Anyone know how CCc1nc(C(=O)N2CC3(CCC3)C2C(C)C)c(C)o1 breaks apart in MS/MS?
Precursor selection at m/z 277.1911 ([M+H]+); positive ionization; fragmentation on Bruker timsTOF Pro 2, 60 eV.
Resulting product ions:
|Product m/z|Abundance|annotation|
|-----|-----|-----|
|67.054|0.06|C5H7+|
|68.013|0.03||
|68.049|0.29|C4H6N+|
|77.038|0.08|C6H5+|
|79.054|0.24|C6H7+|
|81.070|0.29|C6H9+|
|82.065|0.05|C5H8N+|
|93.070|0.03|C7H9+|
|95.086|0.02|C7H11+|
|96.045|1.00|C5H6NO+|
|110.060|0.28|C6H8NO+|
|138.056|0.66|C7H8NO2+|
